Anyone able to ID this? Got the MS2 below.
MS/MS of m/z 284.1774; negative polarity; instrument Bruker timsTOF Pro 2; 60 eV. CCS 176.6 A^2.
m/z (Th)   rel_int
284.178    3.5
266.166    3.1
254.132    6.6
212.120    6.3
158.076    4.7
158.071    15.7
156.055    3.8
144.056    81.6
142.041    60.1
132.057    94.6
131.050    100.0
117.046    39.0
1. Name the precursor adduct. [M-H]-
2. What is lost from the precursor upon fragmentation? H2O (water) to 266.166
3. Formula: C17H23N3O
4. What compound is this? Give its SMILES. OC1CCC2(CC1)CCN(c1nc3ccccc3[nH]1)CC2
5. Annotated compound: 3-(1H-1,3-benzodiazol-2-yl)-3-azaspiro[5.5]undecan-9-ol
